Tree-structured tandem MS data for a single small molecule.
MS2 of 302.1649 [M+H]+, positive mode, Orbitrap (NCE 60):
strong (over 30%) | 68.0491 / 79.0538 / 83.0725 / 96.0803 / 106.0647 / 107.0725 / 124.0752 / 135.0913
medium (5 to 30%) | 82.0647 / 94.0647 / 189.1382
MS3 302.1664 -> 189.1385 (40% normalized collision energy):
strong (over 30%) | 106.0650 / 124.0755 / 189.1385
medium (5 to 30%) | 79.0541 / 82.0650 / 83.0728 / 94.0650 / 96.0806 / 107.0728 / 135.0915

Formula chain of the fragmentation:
C17H21FN3O+ -(C5H4FNO)-> C12H17N2+
FORMULA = C17H20FN3O
SMILES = Cc1cccc(CN2CCC(COc3ccc(F)cn3)C2)n1
